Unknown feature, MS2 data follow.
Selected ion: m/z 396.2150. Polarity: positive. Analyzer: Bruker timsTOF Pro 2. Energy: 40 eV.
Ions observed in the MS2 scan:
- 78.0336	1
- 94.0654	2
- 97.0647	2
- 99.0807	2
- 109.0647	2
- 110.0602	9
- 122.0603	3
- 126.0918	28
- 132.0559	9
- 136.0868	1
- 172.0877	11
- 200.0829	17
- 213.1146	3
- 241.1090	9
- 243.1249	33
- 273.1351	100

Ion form [M+H]+; neutral M computed as 396.2150 - 1.0073 = 395.2077.
Taking C20H25N7O2 from the 59 candidates at 10 ppm (+1.9 ppm error, RDBE 12).
Sub-formulas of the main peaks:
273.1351 C14H17N4O2+, loss of C6H9N3
243.1249 C13H15N4O+, loss of C7H11N3O
200.0829 C11H10N3O+, loss of C9H16N4O
172.0877 C10H10N3+, loss of C10H16N4O2
126.0918 C7H12NO+, loss of C13H14N6O
In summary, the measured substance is n1ccccc1-c1noc(C2(OC)CCN(Cc3nnc(C)n3C3CC3)CC2)n1, of composition C20H25N7O2.
